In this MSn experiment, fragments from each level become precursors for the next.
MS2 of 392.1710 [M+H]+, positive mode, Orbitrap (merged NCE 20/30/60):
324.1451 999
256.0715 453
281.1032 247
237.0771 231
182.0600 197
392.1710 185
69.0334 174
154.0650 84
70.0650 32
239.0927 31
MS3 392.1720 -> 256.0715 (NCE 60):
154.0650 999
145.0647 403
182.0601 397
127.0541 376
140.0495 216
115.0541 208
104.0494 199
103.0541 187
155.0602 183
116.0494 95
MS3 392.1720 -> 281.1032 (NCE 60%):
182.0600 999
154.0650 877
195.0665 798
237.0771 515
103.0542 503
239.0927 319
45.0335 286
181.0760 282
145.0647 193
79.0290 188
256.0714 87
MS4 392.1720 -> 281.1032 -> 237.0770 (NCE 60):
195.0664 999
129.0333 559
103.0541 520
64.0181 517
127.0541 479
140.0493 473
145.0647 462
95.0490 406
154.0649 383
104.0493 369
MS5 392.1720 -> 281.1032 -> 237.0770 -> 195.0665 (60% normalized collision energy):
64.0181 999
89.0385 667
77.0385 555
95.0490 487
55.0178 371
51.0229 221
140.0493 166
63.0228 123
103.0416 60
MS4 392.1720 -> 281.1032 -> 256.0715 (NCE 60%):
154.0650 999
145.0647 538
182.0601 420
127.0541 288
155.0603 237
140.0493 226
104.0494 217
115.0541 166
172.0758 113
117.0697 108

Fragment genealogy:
C21H22N5O3+ -(C6H9NO)-> C15H13N4O2+ -(C2H4O)-> C13H9N4O+ -(C2H2O)-> C11H7N4+
Which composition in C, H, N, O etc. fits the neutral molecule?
C21H21N5O3
Tentative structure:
O=C(c1cc2nc(-c3ccccc3)cc(=O)n2[nH]1)N1CCN(C(=O)C2CC2)CC1
